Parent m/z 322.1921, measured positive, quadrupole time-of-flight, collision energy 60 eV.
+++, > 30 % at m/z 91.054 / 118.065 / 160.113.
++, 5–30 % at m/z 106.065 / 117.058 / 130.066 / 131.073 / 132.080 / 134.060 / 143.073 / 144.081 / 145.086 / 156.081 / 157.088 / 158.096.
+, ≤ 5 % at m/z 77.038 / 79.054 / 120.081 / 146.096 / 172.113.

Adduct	[M+H]+
Formula	C20H23N3O
Smiles	NC(=O)c1cccc(CN2Cc3ccccc3N3CCCC3C2)c1
